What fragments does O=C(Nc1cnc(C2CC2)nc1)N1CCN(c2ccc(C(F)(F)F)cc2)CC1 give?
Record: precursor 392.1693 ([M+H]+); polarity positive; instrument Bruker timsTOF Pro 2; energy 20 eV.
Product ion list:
162.067 , 100
231.111 , 32
372.164 , 94
392.170 , 7
Collision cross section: 184.6
